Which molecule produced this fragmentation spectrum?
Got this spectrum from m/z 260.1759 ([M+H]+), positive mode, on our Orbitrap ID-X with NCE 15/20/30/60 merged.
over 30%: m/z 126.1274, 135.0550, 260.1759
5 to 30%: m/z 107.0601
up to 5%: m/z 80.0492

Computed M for [M+H]+: 260.1759 - 1.0073 = 259.1686
Only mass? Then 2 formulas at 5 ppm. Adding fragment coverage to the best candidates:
C15H21N3O +0.6 ppm, 100%
C12H22FN3O2 -3.8 ppm, 24%
Note: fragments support C15H21N3O best. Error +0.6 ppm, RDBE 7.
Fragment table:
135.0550 C7H7N2O+, loss of C8H15N
126.1274 C8H16N+, loss of C7H6N2O
107.0601 C6H7N2+, loss of C9H15NO
Substructures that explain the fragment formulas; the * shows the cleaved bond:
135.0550 *C(=O)Nc1cnccc1C
126.1274 *N1CCC2(CCCC2)C1
107.0601 *Nc1cnccc1C
Match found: C15H21N3O / O=C(Nc1cnccc1C)N1CCC2(CCCC2)C1
